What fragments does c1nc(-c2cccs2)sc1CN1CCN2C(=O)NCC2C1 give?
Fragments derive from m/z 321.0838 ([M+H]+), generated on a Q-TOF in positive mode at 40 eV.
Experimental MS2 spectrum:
Peak,M/Z,norm. int.
1,99.0566,4
2,110.0065,3
3,111.0562,9
4,125.0715,7
5,136.0227,2
6,154.0983,7
7,167.9944,12
8,179.9942,100
CCS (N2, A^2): 240.6
